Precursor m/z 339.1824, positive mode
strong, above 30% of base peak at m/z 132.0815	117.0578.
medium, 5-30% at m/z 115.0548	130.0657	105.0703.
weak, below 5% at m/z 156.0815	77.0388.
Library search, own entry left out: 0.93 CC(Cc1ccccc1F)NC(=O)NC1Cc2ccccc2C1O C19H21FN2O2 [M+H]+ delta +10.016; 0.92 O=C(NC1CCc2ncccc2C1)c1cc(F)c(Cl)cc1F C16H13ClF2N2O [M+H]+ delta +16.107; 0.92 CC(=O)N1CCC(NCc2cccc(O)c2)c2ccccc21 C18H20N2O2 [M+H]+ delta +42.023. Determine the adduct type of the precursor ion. [M+H]+. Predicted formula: C19H22N4O2. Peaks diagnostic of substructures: 77.0388 = phenyl. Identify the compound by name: N-(1-acetyl-1,2,3,4-tetrahydroquinolin-4-yl)-3-[3-(but-3-yn-1-yl)-3H-diazirin-3-yl]propanamide. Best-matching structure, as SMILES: C#CCCC1(CCC(=O)NC2CCN(C(C)=O)c3ccccc32)N=N1. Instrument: Bruker timsTOF Pro 2. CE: 60 eV. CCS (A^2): 173.5.
